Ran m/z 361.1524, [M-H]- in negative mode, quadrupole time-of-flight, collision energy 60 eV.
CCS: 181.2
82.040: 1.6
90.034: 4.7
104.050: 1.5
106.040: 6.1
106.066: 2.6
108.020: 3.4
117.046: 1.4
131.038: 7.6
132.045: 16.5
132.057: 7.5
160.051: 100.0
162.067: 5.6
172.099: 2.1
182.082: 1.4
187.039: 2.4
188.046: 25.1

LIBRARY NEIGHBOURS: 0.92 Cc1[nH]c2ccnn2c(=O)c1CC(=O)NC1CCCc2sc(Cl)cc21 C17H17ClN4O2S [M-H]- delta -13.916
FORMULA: C17H22N4O5
SMILES: C(=O)(O)CCN(CC1CCCO1)C(=O)Cc1c(C)[nH]c2ccnn2c1=O
NAME: 3-(2-{5-methyl-7-oxo-4H,7H-pyrazolo[1,5-a]pyrimidin-6-yl}-N-[(oxolan-2-yl)methyl]acetamido)propanoic acid
